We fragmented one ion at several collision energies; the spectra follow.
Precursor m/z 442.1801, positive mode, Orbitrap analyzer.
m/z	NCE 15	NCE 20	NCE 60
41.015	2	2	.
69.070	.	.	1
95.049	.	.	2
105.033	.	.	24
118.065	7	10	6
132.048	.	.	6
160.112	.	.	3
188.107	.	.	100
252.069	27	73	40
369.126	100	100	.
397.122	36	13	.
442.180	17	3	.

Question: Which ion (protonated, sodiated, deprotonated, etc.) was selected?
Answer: [M+H]+
Question: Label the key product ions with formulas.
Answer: 397.122 C21H21N2O4S+; 369.126 C20H21N2O3S+; 252.069 C12H14NO3S+; 118.065 C8H8N+; 105.033 C7H5O+
Question: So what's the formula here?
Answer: C23H27N3O4S
Question: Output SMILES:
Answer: CCNC(=O)C1Cc2ccccc2N1C(=O)c1ccc(S(=O)(=O)N2CCCCC2)cc1
